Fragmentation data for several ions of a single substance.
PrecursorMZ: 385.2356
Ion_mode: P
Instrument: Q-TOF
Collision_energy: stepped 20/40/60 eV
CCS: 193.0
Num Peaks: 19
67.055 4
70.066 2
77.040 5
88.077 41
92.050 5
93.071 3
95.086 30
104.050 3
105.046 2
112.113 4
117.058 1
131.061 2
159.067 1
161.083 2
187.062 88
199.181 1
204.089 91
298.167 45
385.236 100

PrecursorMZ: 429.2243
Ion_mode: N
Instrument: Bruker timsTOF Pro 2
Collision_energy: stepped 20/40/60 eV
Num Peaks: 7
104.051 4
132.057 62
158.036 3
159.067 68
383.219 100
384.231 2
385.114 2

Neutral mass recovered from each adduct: 384.2283 from 385.2356 as [M+H]+; 384.2261 from 429.2243 as [M+HCOO]-.
FORMULA: C20H28N6O2
FRAGMENTS: from the [M+HCOO]- precursor, 383.219 C20H27N6O2-; 159.067 C8H7N4-
SMILES: O=C(NCC1(N2CCOCC2)CCCCC1)Nc1cnn(-c2ccccc2)n1
